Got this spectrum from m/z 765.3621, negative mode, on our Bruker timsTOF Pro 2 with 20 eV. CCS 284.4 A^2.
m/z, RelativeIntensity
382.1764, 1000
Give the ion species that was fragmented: [2M-H]-
Empirical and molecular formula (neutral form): C21H25N3O4
Annotate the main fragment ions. 382.1764 C21H24N3O4-
